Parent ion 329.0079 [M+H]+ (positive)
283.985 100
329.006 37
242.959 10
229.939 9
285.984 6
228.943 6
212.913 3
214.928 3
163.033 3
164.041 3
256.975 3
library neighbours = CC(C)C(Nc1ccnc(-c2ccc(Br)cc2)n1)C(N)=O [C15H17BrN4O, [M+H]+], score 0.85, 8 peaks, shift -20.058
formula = C11H13BrN4OS
groups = amide; thiophene; pyrimidine; aryl bromide
smiles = CC(C)C(Nc1ncnc2cc(Br)sc12)C(N)=O
instrument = Bruker timsTOF Pro 2
collision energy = 20/40/60 eV combined
ccs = 167.5
